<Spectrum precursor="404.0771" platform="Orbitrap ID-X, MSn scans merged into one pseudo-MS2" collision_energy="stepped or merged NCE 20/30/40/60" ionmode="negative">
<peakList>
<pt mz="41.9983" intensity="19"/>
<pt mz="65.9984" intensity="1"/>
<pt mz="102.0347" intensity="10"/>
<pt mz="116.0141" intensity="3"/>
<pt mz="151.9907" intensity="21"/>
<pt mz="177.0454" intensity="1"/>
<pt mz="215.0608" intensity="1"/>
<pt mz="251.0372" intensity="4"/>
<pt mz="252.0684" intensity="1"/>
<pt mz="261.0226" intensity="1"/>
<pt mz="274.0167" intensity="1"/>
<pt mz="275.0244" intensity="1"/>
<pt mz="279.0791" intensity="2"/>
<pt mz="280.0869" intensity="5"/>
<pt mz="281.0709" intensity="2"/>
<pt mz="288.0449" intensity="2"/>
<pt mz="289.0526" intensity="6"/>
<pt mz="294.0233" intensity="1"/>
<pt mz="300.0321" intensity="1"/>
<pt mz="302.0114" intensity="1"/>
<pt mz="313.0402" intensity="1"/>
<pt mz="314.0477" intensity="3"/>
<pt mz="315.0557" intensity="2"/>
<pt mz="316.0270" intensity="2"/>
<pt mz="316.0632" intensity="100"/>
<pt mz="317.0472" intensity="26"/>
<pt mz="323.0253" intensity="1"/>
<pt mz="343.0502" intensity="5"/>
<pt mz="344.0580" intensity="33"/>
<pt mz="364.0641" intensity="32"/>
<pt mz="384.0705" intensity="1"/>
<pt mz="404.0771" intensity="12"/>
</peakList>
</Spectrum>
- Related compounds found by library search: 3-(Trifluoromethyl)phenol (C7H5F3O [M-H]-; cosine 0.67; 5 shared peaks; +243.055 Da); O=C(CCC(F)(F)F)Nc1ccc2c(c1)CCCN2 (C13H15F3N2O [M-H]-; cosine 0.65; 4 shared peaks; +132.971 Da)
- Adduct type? [M-H]-
- Candidate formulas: C16H16FN7OS2 (+0.5 ppm), C12H21FNO11P (+1.9 ppm), C23H16FNO3S (+2.2 ppm), C20H15ClF3N3O (-3.0 ppm), C13H14F3N7O3S (+3.2 ppm); 99 CHNOPSFCl formulas within 5 ppm
- Top-ranked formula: C20H15ClF3N3O
- Which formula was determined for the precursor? C20H14ClF3N3O-
- Suggested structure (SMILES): N#Cc1ccc(C2(C3CC3)c3cc(Cl)ccc3NC(=O)N2CC(F)(F)F)cc1
